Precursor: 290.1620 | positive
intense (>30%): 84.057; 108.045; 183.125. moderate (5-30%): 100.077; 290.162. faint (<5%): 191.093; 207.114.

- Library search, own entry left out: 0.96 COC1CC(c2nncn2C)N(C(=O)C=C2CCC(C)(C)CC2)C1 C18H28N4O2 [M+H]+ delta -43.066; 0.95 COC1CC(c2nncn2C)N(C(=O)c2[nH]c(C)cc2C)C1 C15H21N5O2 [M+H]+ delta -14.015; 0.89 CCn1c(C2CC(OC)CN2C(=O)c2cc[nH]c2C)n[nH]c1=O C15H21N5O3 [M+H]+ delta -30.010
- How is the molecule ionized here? [M+H]+
- Candidate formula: C14H19N5O2
- Which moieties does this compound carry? amide; methoxy; pyrrolidine
- 2D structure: c1c[nH]c(C)c1C(=O)N1CC(OC)CC1c1nncn1C
- MS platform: Bruker timsTOF Pro 2
- CE: 20 eV
